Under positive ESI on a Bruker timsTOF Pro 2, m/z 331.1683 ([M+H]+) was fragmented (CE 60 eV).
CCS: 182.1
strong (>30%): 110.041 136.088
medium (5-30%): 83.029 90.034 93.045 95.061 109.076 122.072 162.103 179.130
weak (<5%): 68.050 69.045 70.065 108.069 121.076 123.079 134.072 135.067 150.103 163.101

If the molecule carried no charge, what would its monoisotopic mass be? 330.1604
Give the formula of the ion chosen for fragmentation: C16H20FN6O+
Determine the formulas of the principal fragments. 110.041 C6H5FN+; 109.076 C6H9N2+; 95.061 C5H7N2+; 93.045 C5H5N2+; 90.034 C6H4N+
What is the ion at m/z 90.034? C6H4N+
Single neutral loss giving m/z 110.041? C10H15N5O
Molecular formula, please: C16H19FN6O
Degree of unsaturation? 10
What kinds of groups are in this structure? aniline nitrogen, urea, pyridine, piperazine, pyrimidine, aryl fluoride
Annotation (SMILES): n1ccc(N2CCN(C(=O)NCc3ncccc3F)CC2)nc1C
